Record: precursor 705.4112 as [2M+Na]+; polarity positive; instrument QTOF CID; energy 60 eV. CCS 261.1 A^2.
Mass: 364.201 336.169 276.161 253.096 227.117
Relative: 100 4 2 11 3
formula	C20H27N3O2
groups	amide, urea, benzene ring
smiles	O=C(NCc1cccc(NC(=O)C2CCC2)c1)NCC1CC=CCC1
